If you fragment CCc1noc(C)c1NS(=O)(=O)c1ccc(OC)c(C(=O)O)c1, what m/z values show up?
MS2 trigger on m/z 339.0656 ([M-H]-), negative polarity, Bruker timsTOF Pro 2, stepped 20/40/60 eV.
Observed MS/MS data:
peak, m/z, intensité [%], attribution
1, 92.027, 2, C6H4O-
2, 107.050, 14, C7H7O-
3, 121.029, 4, C7H5O2-
4, 136.017, 6, C7H4O3-
5, 139.993, 11, C6H4O2S-
6, 141.002, 22, C6H5O2S-
7, 171.012, 100, C7H7O3S-
8, 215.003, 5, C8H7O5S-
Collision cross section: 189.0
